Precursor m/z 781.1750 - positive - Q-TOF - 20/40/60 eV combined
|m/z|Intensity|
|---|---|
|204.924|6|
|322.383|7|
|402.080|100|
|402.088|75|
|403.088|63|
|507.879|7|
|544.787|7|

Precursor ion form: [2M+Na]+. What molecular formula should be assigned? C18H13F4N3O2.
